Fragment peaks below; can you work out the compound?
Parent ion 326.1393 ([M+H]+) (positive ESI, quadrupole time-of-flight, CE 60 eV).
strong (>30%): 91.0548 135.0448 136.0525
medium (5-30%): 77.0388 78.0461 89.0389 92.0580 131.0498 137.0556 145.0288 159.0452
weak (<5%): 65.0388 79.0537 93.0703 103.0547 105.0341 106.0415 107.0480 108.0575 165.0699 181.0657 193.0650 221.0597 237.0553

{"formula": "C19H19NO4", "smiles": "COc1cccc(CN(C)C(=O)c2cc3ccccc3o2)c1OC"}
